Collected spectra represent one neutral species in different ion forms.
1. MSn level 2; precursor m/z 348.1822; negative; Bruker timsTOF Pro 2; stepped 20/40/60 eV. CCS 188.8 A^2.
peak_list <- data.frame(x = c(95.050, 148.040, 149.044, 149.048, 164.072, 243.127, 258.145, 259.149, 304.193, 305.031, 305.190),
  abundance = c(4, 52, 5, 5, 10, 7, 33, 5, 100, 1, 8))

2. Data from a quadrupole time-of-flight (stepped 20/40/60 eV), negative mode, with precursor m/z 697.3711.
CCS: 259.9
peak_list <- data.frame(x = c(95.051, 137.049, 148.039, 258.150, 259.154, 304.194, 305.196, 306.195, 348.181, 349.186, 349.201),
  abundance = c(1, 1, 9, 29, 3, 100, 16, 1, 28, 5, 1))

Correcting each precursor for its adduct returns 349.1895 from 348.1822 as [M-H]-, 349.1892 from 697.3711 as [2M-H]-.
Question: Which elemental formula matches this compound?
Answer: C19H27NO5
Question: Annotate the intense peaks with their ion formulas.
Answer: from the [M-H]- precursor, 304.193 C18H26NO3-; 164.072 C9H10NO2-; 149.048 C8H7NO2-; 148.040 C8H6NO2-; 95.050 C6H7O-
Question: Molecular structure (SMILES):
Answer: CCOC1CC(NC(=O)c2c(C)coc2CC(=O)O)C12CCCCC2
Question: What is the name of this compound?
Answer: 2-[3-({3-ethoxyspiro[3.5]nonan-1-yl}carbamoyl)-4-methylfuran-2-yl]acetic acid
